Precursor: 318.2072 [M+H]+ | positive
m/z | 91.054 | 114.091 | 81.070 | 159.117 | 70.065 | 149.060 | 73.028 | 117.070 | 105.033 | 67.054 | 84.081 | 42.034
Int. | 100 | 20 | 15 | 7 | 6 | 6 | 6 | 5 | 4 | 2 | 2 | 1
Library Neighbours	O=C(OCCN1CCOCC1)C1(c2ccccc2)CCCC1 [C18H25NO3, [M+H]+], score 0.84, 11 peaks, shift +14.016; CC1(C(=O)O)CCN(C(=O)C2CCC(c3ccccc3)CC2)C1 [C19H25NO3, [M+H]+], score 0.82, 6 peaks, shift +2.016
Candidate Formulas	C12H27N7OS (+0.5 ppm), C16H28FNO4 (-1.0 ppm), C19H27NO3 (+2.6 ppm), C17H29F2NS (+3.3 ppm), C9H25F2N7O3 (+3.9 ppm)
Formula	C19H27NO3
Fragments	114.091 C6H12NO+, 91.054 C7H7+, 81.070 C6H9+
Rdbe	7
Class	Morpholines
Smiles	O=C(OCCN1CCOCC1)C1(c2ccccc2)CCCCC1
Instrument	Orbitrap ID-X
Collision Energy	NCE 60
